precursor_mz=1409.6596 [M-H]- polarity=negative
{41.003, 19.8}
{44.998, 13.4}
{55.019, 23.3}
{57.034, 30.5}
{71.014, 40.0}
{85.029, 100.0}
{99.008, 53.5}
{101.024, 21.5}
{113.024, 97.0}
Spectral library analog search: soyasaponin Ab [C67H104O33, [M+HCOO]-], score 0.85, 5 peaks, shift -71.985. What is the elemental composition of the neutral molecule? C66H106O32. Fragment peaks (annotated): 113.024 C5H5O3-, 99.008 C4H3O3-, 85.029 C4H5O2-, 71.014 C3H3O2-, 57.034 C3H5O-. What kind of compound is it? Lipids and lipid-like molecules > Prenol lipids > Terpene glycosides. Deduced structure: CC1OC(OC2C(C)OC(OC3C(OC(=O)C45CCC(C)(C)CC4C4=CCC6C7(C)CCC(OC8OC(C(=O)O)C(O)C(O)C8OC8OC(CO)C(O)C(OC9OC(C)C(O)C(O)C9O)C8O)C(C)(CO)C7CCC6(C)C4(C)CC5)OC(CO)C(O)C3O)C(O)C2O)C(O)C(O)C1O. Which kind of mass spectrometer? Orbitrap ID-X, MSn scans merged into one pseudo-MS2. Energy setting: merged NCE 20/40/45/60.
